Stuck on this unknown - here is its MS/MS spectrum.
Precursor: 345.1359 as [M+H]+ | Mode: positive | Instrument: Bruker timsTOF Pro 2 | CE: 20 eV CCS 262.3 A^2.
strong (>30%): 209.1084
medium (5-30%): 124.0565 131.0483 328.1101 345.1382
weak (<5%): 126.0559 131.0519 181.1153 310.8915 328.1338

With [M+H]+ as the ion type, we get M = 345.1359 - 1.0073 = 344.1286.
Taking C17H17FN4O3 from the 71 candidates at 10 ppm (+0.5 ppm error, RDBE 11).
Annotated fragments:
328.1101 C17H15FN3O3+, loss of ammonia (H3N)
209.1084 C11H14FN2O+, loss of C6H4N2O2
131.0483 C9H7O+, loss of C8H11FN4O2
124.0565 C7H7FN+, loss of C10H11N3O3
Likely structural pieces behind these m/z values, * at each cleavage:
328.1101 *C(=O)c1c[nH]c(C(=O)N(C)C2CCN(c3ccccc3F)C2=O)c1
209.1084 *N(C)C1CCN(c2ccccc2F)C1=O
124.0565 *CN(*)c1ccccc1F
In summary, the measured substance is O=C(N)c1c[nH]c(C(=O)N(C)C2CCN(c3ccccc3F)C2=O)c1, of composition C17H17FN4O3.
